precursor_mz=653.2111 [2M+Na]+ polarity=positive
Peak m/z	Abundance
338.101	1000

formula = C17H17NO5
fragments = 338.101 C17H17NNaO5+
instrument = Bruker timsTOF Pro 2
collision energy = 20 eV
ccs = 245.9
